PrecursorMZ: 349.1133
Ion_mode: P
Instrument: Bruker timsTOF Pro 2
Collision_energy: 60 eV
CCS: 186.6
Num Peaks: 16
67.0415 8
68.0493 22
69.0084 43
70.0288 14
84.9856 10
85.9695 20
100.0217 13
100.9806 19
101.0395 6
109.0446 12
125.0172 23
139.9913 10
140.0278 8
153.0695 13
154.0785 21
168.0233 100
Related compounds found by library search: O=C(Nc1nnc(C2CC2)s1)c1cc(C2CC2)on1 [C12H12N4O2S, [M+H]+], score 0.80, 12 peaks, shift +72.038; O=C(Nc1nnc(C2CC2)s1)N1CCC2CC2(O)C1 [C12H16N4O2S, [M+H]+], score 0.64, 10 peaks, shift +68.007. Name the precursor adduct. [M+H]+. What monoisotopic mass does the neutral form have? 348.1056. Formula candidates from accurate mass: C16H17FN4O2S (+1.1 ppm), C21H14F2N2O (-4.0 ppm), C13H21FN4O2S2 (-8.5 ppm); 98 CHNOPSFCl formulas within 10 ppm. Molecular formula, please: C16H17FN4O2S. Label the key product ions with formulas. 140.0278 C5H6N3S+; 139.9913 C4H2N3OS+; 125.0172 C5H5N2S+; 109.0446 C7H6F+; 84.9856 C2HN2S+; 70.0288 C3H4NO+; 69.0084 C2HN2O+; 68.0493 C4H6N+. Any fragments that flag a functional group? 109.0446 = fluorobenzyl. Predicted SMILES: O=C(Nc1nnc(C2CC2)s1)N1CCOC(c2ccc(F)cc2)C1.
